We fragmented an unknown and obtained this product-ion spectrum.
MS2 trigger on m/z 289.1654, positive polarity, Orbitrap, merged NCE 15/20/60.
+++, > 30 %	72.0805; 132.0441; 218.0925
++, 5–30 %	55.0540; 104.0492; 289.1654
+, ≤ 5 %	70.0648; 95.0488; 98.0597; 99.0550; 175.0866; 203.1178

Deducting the [M+H]+ adduct from the precursor gives 289.1654 - 1.0073 = 288.1581 Da.
Tolerance 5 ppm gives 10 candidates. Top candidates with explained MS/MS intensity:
C12H24ClF3N2 +0.4 ppm, 54%
C10H21ClN8 +1.2 ppm, 73%
C15H20N4O2 -1.7 ppm, 100%
C8H20N10S -4.1 ppm, 58%
C10H23F3N4S -5.0 ppm, 56%
In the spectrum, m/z 98.0597 is attributed to C5H8NO+ from C15H20N4O2, which C10H21ClN8 cannot reproduce.
Assigned: C15H20N4O2; ppm error -1.7; rings + double bonds 8.
Going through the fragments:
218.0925 C11H12N3O2+, loss of pyrrolidine (C4H9N)
132.0441 C8H6NO+, loss of C7H15N3O
104.0492 C7H6N+, loss of C8H15N3O2
99.0550 C4H7N2O+, loss of C11H14N2O
98.0597 C5H8NO+, loss of C10H13N3O
72.0805 C4H10N+, loss of C11H11N3O2
55.0540 C4H7+, loss of C11H14N4O2
With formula C15H20N4O2, the structure that explains the spectrum is O=C1NCCN1Cc1ccccc1NC(=O)N1CCCC1.
